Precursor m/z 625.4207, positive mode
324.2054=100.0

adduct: [2M+Na]+
formula: C18H27N3O
instrument: Bruker timsTOF Pro 2
collision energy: 20 eV
ccs: 245.5
